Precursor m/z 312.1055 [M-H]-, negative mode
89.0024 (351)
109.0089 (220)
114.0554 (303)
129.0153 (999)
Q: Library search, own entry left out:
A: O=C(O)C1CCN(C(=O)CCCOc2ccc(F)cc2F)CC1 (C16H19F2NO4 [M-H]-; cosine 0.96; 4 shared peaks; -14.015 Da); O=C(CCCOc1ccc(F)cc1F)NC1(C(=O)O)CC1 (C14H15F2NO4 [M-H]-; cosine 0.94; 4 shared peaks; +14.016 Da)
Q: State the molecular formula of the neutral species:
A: C15H17F2NO4
Q: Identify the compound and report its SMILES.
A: O=C(O)C1CCCN1C(=O)CCCOc1ccc(F)cc1F
Q: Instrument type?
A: Bruker timsTOF Pro 2
Q: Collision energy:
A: 60 eV
Q: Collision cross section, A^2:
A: 170.2
